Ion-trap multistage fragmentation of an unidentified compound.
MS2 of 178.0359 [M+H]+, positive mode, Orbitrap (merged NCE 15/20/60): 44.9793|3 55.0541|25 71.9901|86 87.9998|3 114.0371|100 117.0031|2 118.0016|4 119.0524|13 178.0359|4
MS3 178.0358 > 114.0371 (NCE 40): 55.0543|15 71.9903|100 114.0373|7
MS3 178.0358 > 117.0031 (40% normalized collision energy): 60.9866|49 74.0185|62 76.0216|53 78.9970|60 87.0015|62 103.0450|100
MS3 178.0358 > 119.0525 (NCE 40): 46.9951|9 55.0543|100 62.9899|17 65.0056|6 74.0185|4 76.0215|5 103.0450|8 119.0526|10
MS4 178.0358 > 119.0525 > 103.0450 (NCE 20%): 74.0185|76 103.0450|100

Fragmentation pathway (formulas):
C6H12NOS2+ -(CH4OS)-> C5H8NS+
C6H12NOS2+ -(CHNS)-> C5H11OS+
- Which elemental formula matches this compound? C6H11NOS2
- What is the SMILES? [O-][S+](C)CCCCN=C=S
- Identified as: 4-Methylsulfinylbutyl isothiocyanate
